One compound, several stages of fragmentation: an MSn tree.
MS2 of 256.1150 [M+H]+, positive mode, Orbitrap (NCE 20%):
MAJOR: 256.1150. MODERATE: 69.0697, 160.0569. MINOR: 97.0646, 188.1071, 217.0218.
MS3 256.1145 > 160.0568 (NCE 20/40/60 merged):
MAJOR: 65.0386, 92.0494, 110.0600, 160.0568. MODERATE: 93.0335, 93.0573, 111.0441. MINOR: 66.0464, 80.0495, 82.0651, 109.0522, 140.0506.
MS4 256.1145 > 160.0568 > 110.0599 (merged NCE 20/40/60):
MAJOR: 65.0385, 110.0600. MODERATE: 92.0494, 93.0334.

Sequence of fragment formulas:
C13H16F2NO2+ -(C6H8O)-> C7H8F2NO+ -(CF2)-> C6H8NO+
Formula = C13H15F2NO2
Smiles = O=C(Nc1ccc(OC(F)F)cc1)C1CCCC1
